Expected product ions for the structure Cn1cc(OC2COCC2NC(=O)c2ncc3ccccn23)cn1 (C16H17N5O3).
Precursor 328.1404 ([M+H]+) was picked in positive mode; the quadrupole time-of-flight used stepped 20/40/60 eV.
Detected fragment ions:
mass/charge | Rel. Int. | label
----- | ----- | -----
328.1414 | 484 | C16H18N5O3+
310.1308 | 50 | C16H16N5O2+
214.0982 | 40 | C12H12N3O+
200.0826 | 32 | C11H10N3O+
167.0823 | 138 | C8H11N2O2+
162.0671 | 42 | C8H8N3O+
145.0404 | 999 | C8H5N2O+
119.0610 | 171 | C7H7N2+
117.0453 | 650 | C7H5N2+
111.0561 | 35 | C5H7N2O+
92.0501 | 68 | 
90.0344 | 235 | 
CCS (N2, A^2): 172.3
